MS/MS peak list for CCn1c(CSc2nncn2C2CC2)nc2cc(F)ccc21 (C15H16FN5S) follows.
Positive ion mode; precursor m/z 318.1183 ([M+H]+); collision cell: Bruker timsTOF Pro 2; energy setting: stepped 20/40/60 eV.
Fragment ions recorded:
strong (>30%): 177.0832
medium (5-30%): 149.0520 209.0550 318.1182 136.0567 109.0455 137.0523 122.0408 110.0408
weak (<5%): 110.0718
